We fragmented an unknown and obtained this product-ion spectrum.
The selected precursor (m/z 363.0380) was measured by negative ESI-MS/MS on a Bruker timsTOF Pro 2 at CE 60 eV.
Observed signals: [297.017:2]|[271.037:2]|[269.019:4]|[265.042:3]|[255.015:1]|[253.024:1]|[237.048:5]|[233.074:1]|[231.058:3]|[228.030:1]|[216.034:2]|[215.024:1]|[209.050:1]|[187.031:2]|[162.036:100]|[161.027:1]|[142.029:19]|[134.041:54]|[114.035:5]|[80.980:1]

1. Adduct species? [M-H]-
2. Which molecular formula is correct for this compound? C17H14ClFN2O2S
3. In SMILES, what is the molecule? CCN(Cc1ccc(Cl)s1)C(=O)c1cc(=O)[nH]c2cc(F)ccc12
